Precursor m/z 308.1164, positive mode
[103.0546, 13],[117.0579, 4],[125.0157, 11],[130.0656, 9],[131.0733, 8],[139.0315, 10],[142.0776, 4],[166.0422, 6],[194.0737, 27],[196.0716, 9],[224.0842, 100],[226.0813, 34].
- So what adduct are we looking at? [M+H]+
- Molecular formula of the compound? C15H18ClN3O2
- Which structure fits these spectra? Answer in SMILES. Cc1nnc(CN2CC(c3cccc(Cl)c3)OCC2C)o1
- Which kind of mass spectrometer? Bruker timsTOF Pro 2
- Energy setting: stepped 20/40/60 eV
- CCS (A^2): 175.2
